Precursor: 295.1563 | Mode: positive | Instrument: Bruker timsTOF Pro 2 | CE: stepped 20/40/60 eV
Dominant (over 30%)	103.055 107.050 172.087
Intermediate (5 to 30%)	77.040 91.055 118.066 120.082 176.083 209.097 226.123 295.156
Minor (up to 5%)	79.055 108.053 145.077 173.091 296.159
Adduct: [M+H]+
Neutral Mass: 294.1481
Precursor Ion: C17H19N4O+
Fragments: 226.123 C15H16NO+; 209.097 C15H13O+; 172.087 C10H10N3+; 118.066 C8H8N+; 107.050 C7H7O+; 103.055 C8H7+; 91.055 C7H7+; 77.040 C6H5+
Diagnostic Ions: 91.055 = benzyl/tropylium, 77.040 = phenyl
Formula: C17H18N4O
Rdbe: 11
Groups: phenol; secondary amine; benzene ring
Name: 3-({[1-phenyl-2-(1H-1,2,4-triazol-1-yl)ethyl]amino}methyl)phenol
Smiles: Oc1cccc(CNC(Cn2cncn2)c2ccccc2)c1
